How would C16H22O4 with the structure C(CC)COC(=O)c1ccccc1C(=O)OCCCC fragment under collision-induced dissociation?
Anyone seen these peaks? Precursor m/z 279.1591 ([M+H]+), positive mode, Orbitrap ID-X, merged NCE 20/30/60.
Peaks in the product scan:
  57.0697  61 C4H9+
  65.0384  75
  93.0333  31 C6H5O+
  111.0439  30
  121.0283  163 C7H5O2+
  149.0232  1000 C8H5O3+
